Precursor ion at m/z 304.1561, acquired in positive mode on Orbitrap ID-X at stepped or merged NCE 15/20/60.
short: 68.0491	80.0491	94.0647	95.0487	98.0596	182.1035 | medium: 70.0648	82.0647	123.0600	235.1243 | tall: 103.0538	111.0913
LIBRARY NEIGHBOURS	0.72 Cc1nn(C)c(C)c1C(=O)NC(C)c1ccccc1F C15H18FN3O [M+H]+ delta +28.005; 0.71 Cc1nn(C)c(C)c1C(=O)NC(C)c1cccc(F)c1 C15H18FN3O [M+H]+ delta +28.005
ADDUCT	[M+H]+
FORMULA	C15H18FN5O
FRAGMENTS	123.0600 C8H8F+; 111.0913 C6H11N2+; 103.0538 C8H7+
SMILES	CC(NC(=O)C1CCNc2c1nnn2C)c1ccc(F)cc1
